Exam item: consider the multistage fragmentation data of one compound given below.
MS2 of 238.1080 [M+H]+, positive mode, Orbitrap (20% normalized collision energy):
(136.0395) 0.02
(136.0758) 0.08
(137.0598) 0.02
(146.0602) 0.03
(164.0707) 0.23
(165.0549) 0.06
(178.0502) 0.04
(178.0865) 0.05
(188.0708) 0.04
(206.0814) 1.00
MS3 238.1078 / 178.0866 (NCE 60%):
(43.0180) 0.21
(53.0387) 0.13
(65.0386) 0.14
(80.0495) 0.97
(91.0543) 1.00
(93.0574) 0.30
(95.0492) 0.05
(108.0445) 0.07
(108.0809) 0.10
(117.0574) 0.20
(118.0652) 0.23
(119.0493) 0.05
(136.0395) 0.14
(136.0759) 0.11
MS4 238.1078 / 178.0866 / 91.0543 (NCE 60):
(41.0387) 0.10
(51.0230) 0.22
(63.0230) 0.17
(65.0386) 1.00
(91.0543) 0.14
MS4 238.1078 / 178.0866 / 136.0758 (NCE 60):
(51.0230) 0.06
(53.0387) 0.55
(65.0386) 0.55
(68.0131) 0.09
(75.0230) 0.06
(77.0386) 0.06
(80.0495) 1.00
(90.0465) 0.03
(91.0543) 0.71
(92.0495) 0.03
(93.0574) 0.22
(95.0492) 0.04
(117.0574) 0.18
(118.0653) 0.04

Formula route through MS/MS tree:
C12H16NO4+, minus C2H4O2 gives C10H12NO2+, minus C3H5NO2 gives C7H7+
C12H16NO4+, minus C2H4O2 gives C10H12NO2+, minus C2H2O gives C8H10NO+
{"formula": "C12H15NO4", "class": "Benzenoids > Benzene and substituted derivatives > Benzoic acids and derivatives", "smiles": "CCOc1cc(NC(C)=O)ccc1C(=O)OC", "name": "Ethopabate"}
